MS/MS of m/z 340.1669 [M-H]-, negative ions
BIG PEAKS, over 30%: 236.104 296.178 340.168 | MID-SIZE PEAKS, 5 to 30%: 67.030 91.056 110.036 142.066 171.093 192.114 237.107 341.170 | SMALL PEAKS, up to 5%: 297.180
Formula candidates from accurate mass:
C19H23N3O3 (+0.7 ppm), C14H26F3N3OS (-2.0 ppm), C12H28N3O6P (+7.6 ppm), C14H29F2N3S2 (-8.6 ppm); 43 CHNOPSFCl formulas within 10 ppm
What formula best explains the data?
C19H23N3O3
Which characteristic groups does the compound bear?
carboxylic acid; amide; benzene ring; piperidine; pyrazole
Identify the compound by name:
6-methyl-1-[1-(2-phenylethyl)-1H-pyrazole-3-carbonyl]piperidine-3-carboxylic acid
Inferred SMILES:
CC1CCC(C(=O)O)CN1C(=O)c1ccn(CCc2ccccc2)n1
Which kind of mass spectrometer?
Bruker timsTOF Pro 2
Which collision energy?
20/40/60 eV combined
CCS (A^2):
185.4
